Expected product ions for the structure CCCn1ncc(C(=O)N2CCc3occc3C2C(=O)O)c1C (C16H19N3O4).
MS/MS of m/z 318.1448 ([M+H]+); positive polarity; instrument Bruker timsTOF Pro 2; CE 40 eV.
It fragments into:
       mz   int [%] Annotation
-----------------------------
  109.040       100  C5H5N2O+
  151.087        72 C8H11N2O+
  180.114        43 C9H14N3O+
  138.067        29  C6H8N3O+
  122.061        15   C7H8NO+
  166.051         7  C8H8NO3+
   95.062         6   C5H7N2+
  246.124         5 C13H16N3O2+
  137.108         3
   83.062         2   C4H7N2+
  127.051         2
